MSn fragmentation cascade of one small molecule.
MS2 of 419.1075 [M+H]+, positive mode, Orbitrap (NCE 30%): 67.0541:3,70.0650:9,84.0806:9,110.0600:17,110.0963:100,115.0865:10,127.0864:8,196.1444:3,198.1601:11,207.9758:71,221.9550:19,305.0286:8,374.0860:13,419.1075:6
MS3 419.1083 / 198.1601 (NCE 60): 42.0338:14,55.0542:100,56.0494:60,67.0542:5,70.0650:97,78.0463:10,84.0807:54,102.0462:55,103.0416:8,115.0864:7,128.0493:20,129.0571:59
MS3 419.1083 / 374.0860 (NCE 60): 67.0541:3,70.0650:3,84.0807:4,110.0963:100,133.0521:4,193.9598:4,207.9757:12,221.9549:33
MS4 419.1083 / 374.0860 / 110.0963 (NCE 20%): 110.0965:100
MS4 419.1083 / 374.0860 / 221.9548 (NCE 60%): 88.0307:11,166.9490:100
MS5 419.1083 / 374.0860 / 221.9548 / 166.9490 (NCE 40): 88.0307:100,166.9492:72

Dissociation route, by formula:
C19H24BrN4O2+, minus C9H4BrNO gives C10H20N3O+
C19H24BrN4O2+, minus CH3NO gives C18H21BrN3O+, minus C11H9BrN2O gives C7H12N+
C19H24BrN4O2+, minus CH3NO gives C18H21BrN3O+, minus C9H16N2 gives C9H5BrNO+, minus C2HNO gives C7H4Br+
- What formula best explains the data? C19H23BrN4O2
- Annotated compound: 1-[1-(4-bromo-1H-indole-2-carbonyl)piperidin-4-yl]pyrrolidine-2-carboxamide
- Any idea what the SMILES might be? NC(=O)C1CCCN1C1CCN(C(=O)c2cc3c(Br)cccc3[nH]2)CC1
